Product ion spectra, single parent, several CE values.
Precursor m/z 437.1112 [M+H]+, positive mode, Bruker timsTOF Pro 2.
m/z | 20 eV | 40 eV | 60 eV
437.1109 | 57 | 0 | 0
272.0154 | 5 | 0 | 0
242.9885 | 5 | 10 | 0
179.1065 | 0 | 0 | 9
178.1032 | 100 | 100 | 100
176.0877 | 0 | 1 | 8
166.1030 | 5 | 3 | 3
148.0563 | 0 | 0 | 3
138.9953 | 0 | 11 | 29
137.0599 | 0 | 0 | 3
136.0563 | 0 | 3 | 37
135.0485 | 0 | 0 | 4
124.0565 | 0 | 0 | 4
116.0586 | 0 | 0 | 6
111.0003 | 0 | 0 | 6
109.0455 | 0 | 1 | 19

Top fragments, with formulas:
242.9885 C10H8ClO3S+; 178.1032 C11H13FN+; 136.0563 C8H7FN+; 109.0455 C7H6F+
Assigned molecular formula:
C21H22ClFN2O3S
Which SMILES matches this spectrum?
O=C(NCc1c(F)cccc1N1CCCC1)C1(S(=O)(=O)c2ccc(Cl)cc2)CC1
